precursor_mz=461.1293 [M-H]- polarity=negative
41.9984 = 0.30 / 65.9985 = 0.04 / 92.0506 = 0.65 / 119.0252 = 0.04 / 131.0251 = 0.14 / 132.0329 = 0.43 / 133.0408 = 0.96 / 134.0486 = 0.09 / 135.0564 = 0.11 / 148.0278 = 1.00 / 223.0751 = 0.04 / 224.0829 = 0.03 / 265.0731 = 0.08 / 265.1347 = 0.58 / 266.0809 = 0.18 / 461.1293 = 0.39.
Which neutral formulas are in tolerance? C25H28Cl2O4 (+0.2 ppm), C24H22N4O4S (+0.9 ppm), C14H23FN10O3S2 (-3.1 ppm); 166 CHNOPSFCl formulas within 5 ppm. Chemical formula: C24H22N4O4S. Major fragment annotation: 265.1347 C17H17N2O-, 133.0408 C7H5N2O-, 132.0329 C7H4N2O-, 92.0506 C6H6N-, 41.9984 CNO-. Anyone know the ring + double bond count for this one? 16. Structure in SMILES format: O=C(NCc1ccc2c(c1)CCC2)c1ccc(NS(=O)(=O)c2ccc3[nH]c(=O)[nH]c3c2)cc1. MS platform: Orbitrap ID-X, MSn scans merged into one pseudo-MS2. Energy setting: merged NCE 20/40/60.
